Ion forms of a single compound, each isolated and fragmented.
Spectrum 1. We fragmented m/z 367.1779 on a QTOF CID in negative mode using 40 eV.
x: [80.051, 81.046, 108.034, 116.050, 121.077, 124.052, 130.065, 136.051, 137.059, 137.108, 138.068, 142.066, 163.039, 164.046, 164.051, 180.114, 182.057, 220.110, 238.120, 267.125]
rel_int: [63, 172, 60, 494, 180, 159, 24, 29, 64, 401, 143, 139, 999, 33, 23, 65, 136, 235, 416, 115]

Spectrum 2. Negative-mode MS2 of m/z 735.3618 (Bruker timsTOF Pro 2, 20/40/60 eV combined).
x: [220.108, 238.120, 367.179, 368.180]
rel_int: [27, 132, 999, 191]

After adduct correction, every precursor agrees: 368.1852 from 367.1779 as [M-H]-; 368.1845 from 735.3618 as [2M-H]-.
Which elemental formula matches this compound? C20H24N4O3. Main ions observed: from the [2M-H]- precursor, 367.179 C20H23N4O3-; 238.120 C11H16N3O3-. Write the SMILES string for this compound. Cc1cc(C(=O)NC(Cc2c[nH]c3ccccc23)C(=O)O)nn1C(C)(C)C.
